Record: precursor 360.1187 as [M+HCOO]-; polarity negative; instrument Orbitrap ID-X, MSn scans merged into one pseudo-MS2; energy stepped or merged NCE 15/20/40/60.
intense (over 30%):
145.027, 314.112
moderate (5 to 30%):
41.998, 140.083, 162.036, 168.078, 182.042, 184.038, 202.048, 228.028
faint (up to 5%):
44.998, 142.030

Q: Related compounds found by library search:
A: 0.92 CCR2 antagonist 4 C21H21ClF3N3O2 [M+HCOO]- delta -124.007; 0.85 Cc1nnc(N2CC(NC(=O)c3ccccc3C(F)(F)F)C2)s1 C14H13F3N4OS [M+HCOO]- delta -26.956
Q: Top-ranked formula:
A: C14H16F3N3O2
Q: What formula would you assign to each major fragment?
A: 314.112 C14H15F3N3O2-, 168.078 C7H10N3O2-, 145.027 C7H4F3-
Q: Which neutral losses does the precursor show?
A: CH2O2 (formic acid from the adduct) to 314.112
Q: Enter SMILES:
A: O=C(CNC(=O)c1cccc(C(F)(F)F)c1)NC1CCNC1
